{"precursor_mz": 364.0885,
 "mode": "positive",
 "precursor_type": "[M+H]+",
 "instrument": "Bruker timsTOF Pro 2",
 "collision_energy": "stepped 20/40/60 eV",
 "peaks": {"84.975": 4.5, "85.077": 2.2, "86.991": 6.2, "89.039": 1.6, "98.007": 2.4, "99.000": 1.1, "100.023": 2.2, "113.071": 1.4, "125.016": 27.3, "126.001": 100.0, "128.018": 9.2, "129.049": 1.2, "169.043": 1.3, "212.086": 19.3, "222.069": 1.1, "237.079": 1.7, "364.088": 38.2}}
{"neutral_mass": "363.0808", "precursor_ion": "C17H19ClN3O2S+", "fragments": "212.086 C9H14N3OS+; 126.001 C5H4NOS+; 125.016 C7H6Cl+", "diagnostic_ions": "125.016 = chlorobenzyl", "formula": "C17H18ClN3O2S", "rdbe": "10", "groups": "amide, benzene ring, piperazine, aryl chloride", "name": "2-(3-chlorophenyl)-1-[4-(3-methyl-1,2-thiazole-4-carbonyl)piperazin-1-yl]ethan-1-one", "smiles": "Cc1nscc1C(=O)N1CCN(C(=O)Cc2cccc(Cl)c2)CC1"}
